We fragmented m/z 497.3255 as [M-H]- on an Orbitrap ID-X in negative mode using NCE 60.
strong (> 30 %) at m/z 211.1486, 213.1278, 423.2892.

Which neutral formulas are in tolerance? C24H49ClF2N4S (-1.4 ppm), C25H44F2N6S (+2.3 ppm), C31H46O5 (-3.5 ppm), C21H43N10O2P (+4.0 ppm); 47 CHNOPSFCl formulas within 5 ppm
Best-fit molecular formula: C31H46O5
Parent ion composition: C31H45O5-
Main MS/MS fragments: 423.2892 C28H39O3-, 213.1278 C15H17O-, 211.1486 C16H19-
Classification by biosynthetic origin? Terpenoids; Triterpenoids
Compound: Poricoic acid A
Give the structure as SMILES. C=C(CCC(C(=O)O)C1C(O)CC2(C)C3=CCC(C(=C)C)C(C)(CCC(=O)O)C3=CCC12C)C(C)C
It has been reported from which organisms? Wolfiporia extensa
